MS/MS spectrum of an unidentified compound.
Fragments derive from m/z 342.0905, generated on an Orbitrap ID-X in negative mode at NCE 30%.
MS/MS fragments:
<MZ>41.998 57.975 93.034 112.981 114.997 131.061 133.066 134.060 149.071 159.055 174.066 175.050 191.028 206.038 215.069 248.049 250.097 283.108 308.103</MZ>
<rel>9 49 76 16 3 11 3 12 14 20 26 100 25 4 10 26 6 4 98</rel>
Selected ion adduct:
[M-H]-
What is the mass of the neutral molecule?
343.0991
Deduce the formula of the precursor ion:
C17H16N3O3S-
Fragment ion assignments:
248.049 C11H10N3O2S-, 191.028 C9H7N2OS-, 149.071 C8H9N2O-, 134.060 C8H8NO-, 131.061 C8H7N2-, 112.981 C3HN2OS-, 93.034 C6H5O-, 57.975 CNS-
The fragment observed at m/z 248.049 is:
C11H10N3O2S-
Seeing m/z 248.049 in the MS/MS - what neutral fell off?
C6H6O
Diagnostic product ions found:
41.998 = cyanate
Write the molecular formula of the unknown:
C17H17N3O3S
Rings/DBs:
11
Functional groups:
amide, benzene ring
Canonical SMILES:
Cc1ccc(C(=O)NNC(=S)NC(=O)COc2ccccc2)cc1
